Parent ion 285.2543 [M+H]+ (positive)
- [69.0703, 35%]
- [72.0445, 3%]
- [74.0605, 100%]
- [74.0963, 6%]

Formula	C16H32N2O2
Smiles	CC(C)CNC(=O)CN(CCO)C(C)C1CCCCC1
Name	2-[(1-cyclohexylethyl)(2-hydroxyethyl)amino]-N-(2-methylpropyl)acetamide
Instrument	Bruker timsTOF Pro 2
Collision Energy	60 eV
Ccs	175.5
